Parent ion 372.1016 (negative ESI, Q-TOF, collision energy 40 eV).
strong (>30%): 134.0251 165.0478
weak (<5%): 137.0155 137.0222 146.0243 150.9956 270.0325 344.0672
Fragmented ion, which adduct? [M-H]-. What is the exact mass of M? 373.1081. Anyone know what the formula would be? C20H20ClNO4. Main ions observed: 270.0325 C15H9ClNO2-; 165.0478 C10H10Cl-; 134.0251 C7H4NO2-. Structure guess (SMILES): COC(=O)COc1cccc(NC(=O)C2(c3cccc(Cl)c3)CCC2)c1.
